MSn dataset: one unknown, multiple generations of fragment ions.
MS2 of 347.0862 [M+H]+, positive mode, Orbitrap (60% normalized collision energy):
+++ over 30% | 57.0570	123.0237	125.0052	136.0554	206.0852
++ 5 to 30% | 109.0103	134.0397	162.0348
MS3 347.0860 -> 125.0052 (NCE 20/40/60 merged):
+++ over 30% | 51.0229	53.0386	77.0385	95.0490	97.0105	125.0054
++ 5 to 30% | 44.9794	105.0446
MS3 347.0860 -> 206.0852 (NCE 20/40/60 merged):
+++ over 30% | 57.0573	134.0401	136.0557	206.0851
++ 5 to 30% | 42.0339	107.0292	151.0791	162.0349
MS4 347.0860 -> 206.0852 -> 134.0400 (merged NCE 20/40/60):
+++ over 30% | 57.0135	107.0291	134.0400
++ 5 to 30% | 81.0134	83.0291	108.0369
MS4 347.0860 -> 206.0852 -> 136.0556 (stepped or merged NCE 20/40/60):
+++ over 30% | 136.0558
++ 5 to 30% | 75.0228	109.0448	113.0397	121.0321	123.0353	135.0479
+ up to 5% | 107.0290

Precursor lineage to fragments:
C17H16FN2O3S+ -(C11H11FN2O2)-> C6H5OS+
formula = C17H15FN2O3S
smiles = CN(C)c1oc(-c2ccccc2F)nc1S(=O)(=O)c1ccccc1
